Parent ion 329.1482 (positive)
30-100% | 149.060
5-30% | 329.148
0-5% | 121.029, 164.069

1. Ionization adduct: [M+H]+
2. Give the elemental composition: C16H19F3N2O2
3. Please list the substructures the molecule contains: amide; secondary amine; benzene ring; piperidine; pyrrolidine; trifluoromethyl
4. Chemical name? rac-4-ethoxy-N-{[(1R,5S)-5-(trifluoromethyl)-3-azabicyclo[3.1.0]hexan-1-yl]methyl}benzamide
5. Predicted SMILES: CCOc1ccc(C(=O)NCC23CNCC2(C(F)(F)F)C3)cc1
6. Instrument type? Bruker timsTOF Pro 2
7. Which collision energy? 20 eV
8. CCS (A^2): 175.3
